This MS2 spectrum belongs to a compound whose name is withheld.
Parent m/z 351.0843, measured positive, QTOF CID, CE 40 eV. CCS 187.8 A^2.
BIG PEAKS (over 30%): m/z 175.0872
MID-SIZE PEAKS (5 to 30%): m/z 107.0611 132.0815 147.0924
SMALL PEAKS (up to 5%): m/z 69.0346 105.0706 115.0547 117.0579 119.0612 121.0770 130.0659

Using [M+H]+, the arithmetic 351.0843 - 1.0073 gives 350.0770 Da for M.
Mass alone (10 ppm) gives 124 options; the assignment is C16H18N2O3S2, error +3.3 ppm, RDBE 9.
Main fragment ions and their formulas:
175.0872 C10H11N2O+, loss of C6H8O2S2
147.0924 C9H11N2+, loss of C7H8O3S2
132.0815 C9H10N+, loss of C7H9NO3S2
121.0770 C7H9N2+, loss of C9H10O3S2
107.0611 C6H7N2+, loss of C10H12O3S2
Each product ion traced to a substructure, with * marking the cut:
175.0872 *Nc1ccc(N2CCCC2=O)cc1
So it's CCc1ccc(S(=O)(=O)Nc2ccc(N3CCCC3=O)cc2)s1, which fits C16H18N2O3S2.
